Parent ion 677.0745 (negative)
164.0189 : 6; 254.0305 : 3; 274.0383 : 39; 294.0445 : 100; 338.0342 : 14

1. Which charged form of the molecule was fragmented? [2M-H]-
2. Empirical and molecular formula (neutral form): C12H15F2NO4S2
3. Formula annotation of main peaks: 164.0189 C5H7FNO2S-
4. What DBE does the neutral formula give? 5
5. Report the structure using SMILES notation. Cc1cc(C)c(S(=O)(=O)N2CCC(F)(F)C(C(=O)O)C2)s1
6. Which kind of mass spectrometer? Bruker timsTOF Pro 2
7. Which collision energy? 40 eV
8. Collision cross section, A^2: 225.6
